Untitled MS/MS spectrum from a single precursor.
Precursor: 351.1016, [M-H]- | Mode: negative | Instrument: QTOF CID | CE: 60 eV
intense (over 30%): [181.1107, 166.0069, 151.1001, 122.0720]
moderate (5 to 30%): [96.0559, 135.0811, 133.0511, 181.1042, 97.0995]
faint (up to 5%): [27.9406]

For [M-H]- the neutral molecule weighs 351.1016 + 1.0073 = 352.1089.
Mass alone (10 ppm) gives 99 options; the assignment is C16H18ClFN4O2, error -3.8 ppm, RDBE 9.
Peak-by-peak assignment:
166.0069 C8H5ClNO-, loss of C8H12FN3O
133.0511 C6H5N4-, loss of C10H12ClFO2
122.0720 C6H8N3-, loss of C10H9ClFNO2
96.0559 C4H6N3-, loss of C12H11ClFNO2
Everything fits Cc1nnc(C2OCCC2CNC(=O)Cc2c(F)cccc2Cl)[nH]1, a C16H18ClFN4O2 molecule.
